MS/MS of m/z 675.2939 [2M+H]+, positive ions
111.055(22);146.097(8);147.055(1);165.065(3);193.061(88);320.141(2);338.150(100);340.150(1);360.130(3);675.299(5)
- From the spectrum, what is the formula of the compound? C19H19N3O3
- Which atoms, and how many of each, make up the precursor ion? C38H39N6O6+
- Count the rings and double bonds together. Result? 12
- Inferred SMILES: O=C(Nc1cnccc1O)C1CC(=O)N(c2ccc3c(c2)CCC3)C1
- Best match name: 1-(2,3-dihydro-1H-inden-5-yl)-N-(4-hydroxypyridin-3-yl)-5-oxopyrrolidine-3-carboxamide
- Instrument: Bruker timsTOF Pro 2
- Which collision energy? 20/40/60 eV combined
- CCS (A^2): 250.4
